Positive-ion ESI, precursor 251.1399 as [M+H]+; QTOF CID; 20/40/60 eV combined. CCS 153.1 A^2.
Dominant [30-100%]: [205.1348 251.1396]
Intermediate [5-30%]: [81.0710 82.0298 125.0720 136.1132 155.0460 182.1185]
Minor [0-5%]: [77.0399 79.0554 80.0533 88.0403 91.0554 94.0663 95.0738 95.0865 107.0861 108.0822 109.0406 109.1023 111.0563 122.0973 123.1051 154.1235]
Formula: C13H18N2O3
Neutral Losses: CH2O2 (formic acid (or H2O + CO)) to 205.1348
Name: 1-[(1,2-oxazol-3-yl)methyl]-octahydro-1H-indole-2-carboxylic acid
Smiles: O=C(O)C1CC2CCCCC2N1Cc1ccon1
